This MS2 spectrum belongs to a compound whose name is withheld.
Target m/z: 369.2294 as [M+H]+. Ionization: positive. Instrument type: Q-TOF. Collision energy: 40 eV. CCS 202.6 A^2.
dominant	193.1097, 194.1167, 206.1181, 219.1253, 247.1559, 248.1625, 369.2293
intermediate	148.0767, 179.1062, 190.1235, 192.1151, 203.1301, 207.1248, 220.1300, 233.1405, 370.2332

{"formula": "C21H28N4O2", "smiles": "Cc1ccc(OC2CCN(c3cc(N4CCOCC4)ncn3)CC2)cc1C"}
